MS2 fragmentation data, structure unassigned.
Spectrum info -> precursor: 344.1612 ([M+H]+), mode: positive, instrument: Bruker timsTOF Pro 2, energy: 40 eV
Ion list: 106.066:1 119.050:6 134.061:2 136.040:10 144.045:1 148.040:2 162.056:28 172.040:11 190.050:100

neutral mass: 343.1532
precursor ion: C18H22N3O4+
fragments: 190.050 C10H8NO3+, 172.040 C10H6NO2+, 162.056 C9H8NO2+
formula: C18H21N3O4
rdbe: 10
groups: amide; lactam; benzene ring; pyrrolidine
smiles: C1CCN(C2CCN(C(=O)c3cccc4c3OC(C)C(=O)N4)C2)C1=O
